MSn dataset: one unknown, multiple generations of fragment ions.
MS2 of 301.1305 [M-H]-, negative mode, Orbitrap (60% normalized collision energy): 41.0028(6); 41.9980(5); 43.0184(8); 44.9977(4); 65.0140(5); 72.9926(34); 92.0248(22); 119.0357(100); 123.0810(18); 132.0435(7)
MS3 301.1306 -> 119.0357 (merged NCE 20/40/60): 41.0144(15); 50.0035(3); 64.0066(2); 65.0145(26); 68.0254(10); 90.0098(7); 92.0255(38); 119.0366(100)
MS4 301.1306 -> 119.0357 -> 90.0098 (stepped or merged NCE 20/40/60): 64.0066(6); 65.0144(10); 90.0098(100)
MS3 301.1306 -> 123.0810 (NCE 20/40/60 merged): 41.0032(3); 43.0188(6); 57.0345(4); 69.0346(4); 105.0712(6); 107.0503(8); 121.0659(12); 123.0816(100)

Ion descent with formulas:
C15H17N4O3- -(C10H14O3)-> C5H3N4- -(CH3N)-> C4N3-
C15H17N4O3- -(C7H6N4O2)-> C8H11O-
{"formula": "C15H18N4O3", "smiles": "N#Cc1cncnc1N1CCC(C2CCC(C(=O)O)O2)CC1"}
